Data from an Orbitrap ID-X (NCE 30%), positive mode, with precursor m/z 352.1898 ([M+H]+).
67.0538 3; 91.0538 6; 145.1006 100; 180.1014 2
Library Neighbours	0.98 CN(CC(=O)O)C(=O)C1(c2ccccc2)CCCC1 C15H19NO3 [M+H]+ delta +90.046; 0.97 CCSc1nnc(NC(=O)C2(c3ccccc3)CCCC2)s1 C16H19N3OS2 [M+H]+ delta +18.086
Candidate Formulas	C16H26N5O2P (+0.3 ppm), C14H26F5NO3 (-2.2 ppm), C22H25NO3 (-2.6 ppm), C15H30FN3OS2 (+3.1 ppm), C15H25N7OS (-4.6 ppm); 21 CHNOPSFCl formulas within 5 ppm
Formula	C22H25NO3
Fragments	145.1006 C11H13+; 91.0538 C7H7+; 67.0538 C5H7+
Class	Benzene and substituted derivatives / Phenylacetamides
Groups	amide; benzene ring
Smiles	CC(NC(=O)C1(c2ccccc2)CCCC1)C1COc2ccccc2O1
